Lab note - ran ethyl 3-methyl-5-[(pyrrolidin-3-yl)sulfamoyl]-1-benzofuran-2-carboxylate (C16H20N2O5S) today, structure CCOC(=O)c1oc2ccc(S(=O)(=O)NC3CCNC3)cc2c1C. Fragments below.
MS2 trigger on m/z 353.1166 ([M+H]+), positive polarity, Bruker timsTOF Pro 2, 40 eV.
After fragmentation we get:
353.115: 3 [C16H21N2O5S+], 267.032: 6 [C12H11O5S+], 251.038: 37 [C12H11O4S+], 231.077: 100, 223.006: 28 [C10H7O4S+], 221.081: 13, 219.065: 3, 203.071: 56 [C12H11O3+], 203.045: 15, 193.051: 3, 175.039: 31 [C10H7O3+], 174.032: 9, 159.045: 6 [C10H7O2+], 157.029: 2 [C10H5O2+], 147.045: 7 [C9H7O2+], 131.050: 7 [C9H7O+], 103.055: 3 [C8H7+], 91.055: 3, 85.076: 2 [C4H9N2+], 70.066: 9 [C4H8N+]
